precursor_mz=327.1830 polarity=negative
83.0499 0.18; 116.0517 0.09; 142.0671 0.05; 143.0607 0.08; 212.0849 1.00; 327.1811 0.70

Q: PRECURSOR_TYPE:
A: [M-H]-
Q: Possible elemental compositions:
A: C18H24N4O2 (+1.1 ppm), C14H29FO7 (+1.7 ppm), C13H25ClN8 (+3.7 ppm), C15H30F2O3S (+5.8 ppm), C11H29N4O5P (+8.3 ppm); 31 CHNOPSFCl formulas within 10 ppm
Q: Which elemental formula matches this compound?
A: C18H24N4O2
Q: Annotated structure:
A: CC(NC(=O)N1CCCC(CO)C1)c1cccc(-n2cccn2)c1
Q: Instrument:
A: Bruker timsTOF Pro 2
Q: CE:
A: stepped 20/40/60 eV
Q: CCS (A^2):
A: 181.0
